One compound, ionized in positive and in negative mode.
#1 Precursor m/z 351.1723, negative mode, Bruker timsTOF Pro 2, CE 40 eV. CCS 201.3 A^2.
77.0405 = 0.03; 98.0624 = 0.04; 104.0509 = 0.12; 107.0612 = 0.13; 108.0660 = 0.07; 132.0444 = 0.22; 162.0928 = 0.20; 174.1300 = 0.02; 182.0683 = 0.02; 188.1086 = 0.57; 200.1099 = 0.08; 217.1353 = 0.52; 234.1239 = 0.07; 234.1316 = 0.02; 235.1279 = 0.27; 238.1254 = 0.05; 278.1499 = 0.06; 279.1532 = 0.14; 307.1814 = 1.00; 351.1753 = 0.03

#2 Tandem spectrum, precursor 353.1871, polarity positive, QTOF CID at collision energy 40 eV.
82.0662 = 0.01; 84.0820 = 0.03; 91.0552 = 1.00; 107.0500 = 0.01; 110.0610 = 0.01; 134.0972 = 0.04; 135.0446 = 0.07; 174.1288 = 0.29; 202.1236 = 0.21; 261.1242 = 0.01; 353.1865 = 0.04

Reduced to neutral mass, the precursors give 352.1796 from 351.1723 as [M-H]-, 352.1798 from 353.1871 as [M+H]+.
Determine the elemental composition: C21H24N2O3
Assign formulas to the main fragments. from the [M-H]- precursor, 307.1814 C20H23N2O-, 217.1353 C13H17N2O-, 188.1086 C12H14NO-, 162.0928 C10H12NO-, 132.0444 C8H6NO-
Resolved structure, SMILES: O=C(O)c1ccc(CNC(=O)C2CCCN(Cc3ccccc3)C2)cc1
